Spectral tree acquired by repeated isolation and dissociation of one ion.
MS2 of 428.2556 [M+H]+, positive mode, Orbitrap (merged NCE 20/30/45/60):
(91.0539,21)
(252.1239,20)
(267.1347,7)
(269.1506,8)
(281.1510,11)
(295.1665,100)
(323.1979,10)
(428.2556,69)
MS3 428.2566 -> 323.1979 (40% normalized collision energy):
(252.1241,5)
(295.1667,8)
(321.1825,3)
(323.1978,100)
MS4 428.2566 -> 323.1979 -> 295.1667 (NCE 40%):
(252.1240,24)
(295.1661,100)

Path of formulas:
C25H30N7+ -(C7H7N)-> C18H23N6+ -(C2H4)-> C16H19N6+
formula: C25H29N7
smiles: Cc1ccc(Nc2nc(N3CCN(Cc4ccccc4)CC3)nc3c2cnn3C)cc1C
